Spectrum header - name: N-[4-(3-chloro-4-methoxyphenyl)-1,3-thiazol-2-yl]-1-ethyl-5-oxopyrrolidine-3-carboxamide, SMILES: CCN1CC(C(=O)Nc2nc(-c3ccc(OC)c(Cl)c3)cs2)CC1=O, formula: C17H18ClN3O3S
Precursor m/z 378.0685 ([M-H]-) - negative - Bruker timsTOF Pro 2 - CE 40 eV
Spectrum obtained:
(378.0683,71) "C17H17ClN3O3S-", (363.0452,571) "C16H14ClN3O3S-", (330.0662,221), (329.0577,26), (319.0318,36) "C15H12ClN2O2S-", (318.0658,39), (304.9806,24) "C13H6ClN2O3S-", (258.0199,26), (250.9696,419) "C10H4ClN2O2S-", (239.0055,67) "C10H8ClN2OS-", (223.9816,360), (222.9736,242) "C9H4ClN2OS-", (186.9958,26), (181.9601,243), (180.0779,999), (151.9914,101)
